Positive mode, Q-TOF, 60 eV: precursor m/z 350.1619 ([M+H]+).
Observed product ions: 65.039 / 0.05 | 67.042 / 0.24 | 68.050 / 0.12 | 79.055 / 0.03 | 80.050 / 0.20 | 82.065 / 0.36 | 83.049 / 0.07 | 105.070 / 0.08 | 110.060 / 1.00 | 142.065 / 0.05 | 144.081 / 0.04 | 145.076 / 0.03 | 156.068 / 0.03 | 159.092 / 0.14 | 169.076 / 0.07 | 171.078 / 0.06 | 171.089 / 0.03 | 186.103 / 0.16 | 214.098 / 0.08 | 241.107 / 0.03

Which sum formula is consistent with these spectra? C19H19N5O2. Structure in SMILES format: CCc1cnc(Cn2cnc3c(cnn3-c3cc(C)cc(C)c3)c2=O)o1.
